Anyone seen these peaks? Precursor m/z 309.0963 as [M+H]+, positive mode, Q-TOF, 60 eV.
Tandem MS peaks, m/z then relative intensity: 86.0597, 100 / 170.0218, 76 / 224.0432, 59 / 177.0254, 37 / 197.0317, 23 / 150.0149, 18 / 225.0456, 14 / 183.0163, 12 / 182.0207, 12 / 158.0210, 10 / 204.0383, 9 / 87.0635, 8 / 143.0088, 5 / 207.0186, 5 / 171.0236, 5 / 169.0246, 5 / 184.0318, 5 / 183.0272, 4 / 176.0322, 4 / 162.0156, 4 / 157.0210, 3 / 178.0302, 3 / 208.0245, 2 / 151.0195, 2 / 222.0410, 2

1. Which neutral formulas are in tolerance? C14H11F3N4O (+1.7 ppm), C14H14F2N4S (-5.5 ppm), C10H17ClF4N2O2 (-7.9 ppm), C9H18ClN6O2P (-8.8 ppm), C13H13FN4O4 (-9.9 ppm); 58 CHNOPSFCl formulas within 10 ppm
2. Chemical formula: C14H11F3N4O
3. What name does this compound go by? N-{2-[(3-cyano-6,7,8-trifluoroquinolin-4-yl)amino]ethyl}acetamide
4. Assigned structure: Fc1cc2c(NCCNC(C)=O)c(C#N)cnc2c(F)c1F
